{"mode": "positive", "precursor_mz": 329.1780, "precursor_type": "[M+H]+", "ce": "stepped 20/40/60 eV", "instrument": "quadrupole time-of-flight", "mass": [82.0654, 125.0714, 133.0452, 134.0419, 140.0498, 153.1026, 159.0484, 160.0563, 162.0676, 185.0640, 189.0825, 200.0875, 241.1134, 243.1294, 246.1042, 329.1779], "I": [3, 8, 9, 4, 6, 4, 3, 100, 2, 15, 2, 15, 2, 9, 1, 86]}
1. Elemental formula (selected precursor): C18H22FN4O+
2. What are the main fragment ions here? 243.1294 C15H16FN2+, 200.0875 C13H11FN+, 185.0640 C12H8FN+, 160.0563 C10H7FN+, 125.0714 C6H9N2O+
3. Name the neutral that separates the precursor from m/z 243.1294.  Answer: C3H6N2O
4. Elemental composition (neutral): C18H21FN4O
5. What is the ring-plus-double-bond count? 10
6. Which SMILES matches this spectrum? O=C1NCCN1C1CCN(Cc2cc(F)cc3cccnc23)CC1
7. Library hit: 1-{1-[(6-fluoroquinolin-8-yl)methyl]piperidin-4-yl}imidazolidin-2-one
